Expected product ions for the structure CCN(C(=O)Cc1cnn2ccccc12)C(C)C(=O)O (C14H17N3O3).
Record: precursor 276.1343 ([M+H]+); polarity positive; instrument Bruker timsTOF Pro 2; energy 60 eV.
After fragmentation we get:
104.0504/100 <C7H6N+>;131.0614/48 <C8H7N2+>;78.0343/44 <C5H4N+>;106.0655/6 <C7H8N+>;77.0389/5;79.0417/5 <C5H5N+>;133.0766/4 <C8H9N2+>;93.0582/3 <C6H7N+>;132.0451/3;118.0529/3 <C7H6N2+>;72.0814/2 <C4H10N+>
